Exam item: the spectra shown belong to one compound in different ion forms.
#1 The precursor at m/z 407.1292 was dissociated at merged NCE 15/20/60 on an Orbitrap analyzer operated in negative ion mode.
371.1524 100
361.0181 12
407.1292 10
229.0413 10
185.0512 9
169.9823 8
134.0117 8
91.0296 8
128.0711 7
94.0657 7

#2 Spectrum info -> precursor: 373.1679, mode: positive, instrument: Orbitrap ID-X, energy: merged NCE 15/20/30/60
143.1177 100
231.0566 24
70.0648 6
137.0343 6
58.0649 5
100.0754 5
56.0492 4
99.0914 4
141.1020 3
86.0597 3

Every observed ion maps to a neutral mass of 372.1598 from 407.1292 as [M+Cl]-, 372.1606 from 373.1679 as [M+H]+.
Q: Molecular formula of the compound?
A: C19H21FN4O3
Q: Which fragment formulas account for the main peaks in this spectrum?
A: from the [M+Cl]- precursor, 371.1524 C19H20FN4O3-, 185.0512 C11H6FN2-, 94.0657 C6H8N-, 91.0296 C5H3N2-
Q: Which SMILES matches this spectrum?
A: O=C(Nc1ccc(Oc2ccc(F)cc2)nc1)N1CCN2CCOCC2C1
